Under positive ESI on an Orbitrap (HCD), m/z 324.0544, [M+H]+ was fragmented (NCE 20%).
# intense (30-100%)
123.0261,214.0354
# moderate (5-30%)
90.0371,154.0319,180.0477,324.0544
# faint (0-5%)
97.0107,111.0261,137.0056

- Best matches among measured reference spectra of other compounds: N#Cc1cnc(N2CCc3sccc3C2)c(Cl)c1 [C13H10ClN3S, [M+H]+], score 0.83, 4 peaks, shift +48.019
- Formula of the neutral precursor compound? C15H17NOS3
- In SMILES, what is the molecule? C1CSC(c2cccs2)CCN1C(=O)Cc1cccs1
